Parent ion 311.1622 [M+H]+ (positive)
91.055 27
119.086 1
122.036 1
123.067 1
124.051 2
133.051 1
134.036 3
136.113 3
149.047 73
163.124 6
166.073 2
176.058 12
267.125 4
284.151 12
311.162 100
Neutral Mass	310.1542
Formula	C16H18N6O
Groups	amide; benzene ring; pyrazole
Smiles	Cn1ncc(C(=O)NCCCc2ccccc2)c1-n1cnnc1
Instrument	Bruker timsTOF Pro 2
Collision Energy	20/40/60 eV combined
Ccs	174.6
